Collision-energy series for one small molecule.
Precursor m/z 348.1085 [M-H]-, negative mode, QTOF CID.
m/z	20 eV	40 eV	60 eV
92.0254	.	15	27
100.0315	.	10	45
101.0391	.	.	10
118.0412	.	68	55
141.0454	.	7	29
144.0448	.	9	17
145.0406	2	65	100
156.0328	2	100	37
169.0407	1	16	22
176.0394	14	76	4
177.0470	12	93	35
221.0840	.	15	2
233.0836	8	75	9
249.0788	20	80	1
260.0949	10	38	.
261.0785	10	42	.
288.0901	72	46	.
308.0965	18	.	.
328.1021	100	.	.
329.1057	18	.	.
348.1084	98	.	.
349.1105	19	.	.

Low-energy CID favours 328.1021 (C16H12F2N5O-), whereas high-energy CID favours 145.0406 (C8H5N2O-).
What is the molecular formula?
C16H14F3N5O
Please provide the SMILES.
O=C(NCC(F)(F)F)c1ccccc1NCc1cn2cccnc2n1
